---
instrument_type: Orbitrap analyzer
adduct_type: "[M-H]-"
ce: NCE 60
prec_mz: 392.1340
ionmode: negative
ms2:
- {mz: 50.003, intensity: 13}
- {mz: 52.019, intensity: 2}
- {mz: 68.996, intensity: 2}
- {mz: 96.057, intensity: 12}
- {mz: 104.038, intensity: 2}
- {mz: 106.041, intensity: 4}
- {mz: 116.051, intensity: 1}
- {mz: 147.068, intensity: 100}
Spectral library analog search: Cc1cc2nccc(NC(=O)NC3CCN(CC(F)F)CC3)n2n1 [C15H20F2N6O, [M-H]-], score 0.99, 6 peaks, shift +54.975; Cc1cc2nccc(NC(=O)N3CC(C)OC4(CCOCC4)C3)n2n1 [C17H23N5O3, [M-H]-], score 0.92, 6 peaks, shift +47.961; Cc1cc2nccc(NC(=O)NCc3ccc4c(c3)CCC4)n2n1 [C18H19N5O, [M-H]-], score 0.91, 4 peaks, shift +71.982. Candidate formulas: C18H18F3N5O2 (0.0 ppm), C13H24N5O7P (-0.1 ppm), C13H24FN7O2S2 (-1.1 ppm), C11H27N3O10S (-1.1 ppm), C12H23N7O6S (-4.5 ppm); 60 CHNOPSFCl formulas within 5 ppm. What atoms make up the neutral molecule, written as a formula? C18H18F3N5O2. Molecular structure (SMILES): n1ccc(NC(=O)NCc2ccc(COCC(F)(F)F)cc2)n2nc(C)cc12. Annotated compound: 3-{2-methylpyrazolo[1,5-a]pyrimidin-7-yl}-1-({4-[(2,2,2-trifluoroethoxy)methyl]phenyl}methyl)urea.
